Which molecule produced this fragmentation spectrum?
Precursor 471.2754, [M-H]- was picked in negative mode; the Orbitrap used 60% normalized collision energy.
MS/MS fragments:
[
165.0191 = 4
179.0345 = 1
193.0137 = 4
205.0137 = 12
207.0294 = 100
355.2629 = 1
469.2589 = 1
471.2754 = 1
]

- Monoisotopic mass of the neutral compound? 472.2825
- Determine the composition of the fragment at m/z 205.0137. C10H5O5-
- Composition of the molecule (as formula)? C28H40O6
- Ring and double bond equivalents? 9
- Any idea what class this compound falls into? Sesquiterpenoids
- Functional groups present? aldehyde; phenol; alcohol; benzene ring
- Compound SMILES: CC(C)CC(c1c(O)c(C=O)c(O)c(C=O)c1O)C1(C)CCC2C1C1C(CCC2(C)O)C1(C)C
- Organism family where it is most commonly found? Myrtaceae
